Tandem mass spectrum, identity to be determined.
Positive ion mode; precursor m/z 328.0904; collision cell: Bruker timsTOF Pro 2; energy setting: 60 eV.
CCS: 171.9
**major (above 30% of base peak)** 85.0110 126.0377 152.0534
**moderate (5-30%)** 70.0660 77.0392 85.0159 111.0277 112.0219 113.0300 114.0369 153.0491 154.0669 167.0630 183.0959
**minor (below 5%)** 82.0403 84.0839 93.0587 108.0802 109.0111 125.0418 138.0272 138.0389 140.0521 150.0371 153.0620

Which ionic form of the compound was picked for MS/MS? [M+H]+. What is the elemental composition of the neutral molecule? C12H17N5O2S2. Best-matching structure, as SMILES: Cc1nc2c(s1)C(N(C)S(=O)(=O)c1cn(C)nn1)CCC2.
